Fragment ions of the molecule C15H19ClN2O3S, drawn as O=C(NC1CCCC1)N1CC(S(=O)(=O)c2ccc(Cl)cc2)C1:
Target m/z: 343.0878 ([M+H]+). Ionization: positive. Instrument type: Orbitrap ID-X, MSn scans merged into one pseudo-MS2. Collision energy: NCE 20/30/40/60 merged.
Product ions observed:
44.9794 33 CHS+
51.0229 22 C4H3+
56.0494 430 C3H6N+
69.0696 55 C5H9+
75.0228 136 C6H3+
78.9403 23
86.9995 53
129.0100 47
130.9715 234 C5H4ClS+
139.0056 84
158.9665 616 C6H4ClOS+
174.9616 54 C6H4ClO2S+
232.0195 999 C9H11ClNO2S+
257.9987 35 C10H9ClNO3S+
275.0255 73 C10H12ClN2O3S+
343.0874 124 C15H20ClN2O3S+
